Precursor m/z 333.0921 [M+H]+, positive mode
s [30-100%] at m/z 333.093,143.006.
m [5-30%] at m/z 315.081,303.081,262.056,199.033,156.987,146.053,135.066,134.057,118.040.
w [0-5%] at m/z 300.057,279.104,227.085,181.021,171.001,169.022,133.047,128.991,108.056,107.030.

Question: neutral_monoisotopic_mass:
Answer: 332.0840
Question: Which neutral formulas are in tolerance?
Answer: C16H14ClFN4O (+2.4 ppm), C9H16N8O2S2 (+3.2 ppm), C8H18ClFN6O3S (+4.4 ppm), C11H21ClO9 (-7.8 ppm); 88 CHNOPSFCl formulas within 10 ppm
Question: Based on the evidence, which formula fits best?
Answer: C16H14ClFN4O
Question: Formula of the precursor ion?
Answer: C16H15ClFN4O+
Question: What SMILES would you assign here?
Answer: Fc1cc(C2OCCC2Nc2ncnc3[nH]ccc23)ccc1Cl
Question: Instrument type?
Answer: Bruker timsTOF Pro 2
Question: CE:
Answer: stepped 20/40/60 eV
Question: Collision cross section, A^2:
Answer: 176.5
